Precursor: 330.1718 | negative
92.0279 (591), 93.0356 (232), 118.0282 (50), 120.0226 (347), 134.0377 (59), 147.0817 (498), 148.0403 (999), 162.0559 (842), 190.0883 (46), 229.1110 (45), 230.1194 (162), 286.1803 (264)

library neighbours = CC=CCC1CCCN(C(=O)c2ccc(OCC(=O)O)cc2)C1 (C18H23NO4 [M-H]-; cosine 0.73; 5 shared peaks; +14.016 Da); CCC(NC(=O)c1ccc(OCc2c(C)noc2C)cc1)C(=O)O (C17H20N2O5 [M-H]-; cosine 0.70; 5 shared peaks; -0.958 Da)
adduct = [M-H]-
formula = C19H25NO4
fragments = 162.0559 C9H8NO2-, 148.0403 C8H6NO2-, 147.0817 C10H11O-, 120.0226 C7H4O2-, 92.0279 C6H4O-
smiles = O=C(O)CC1CCCN(C(=O)c2ccc(OCC3CC3)cc2)CC1
instrument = Bruker timsTOF Pro 2
collision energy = 40 eV
ccs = 187.5
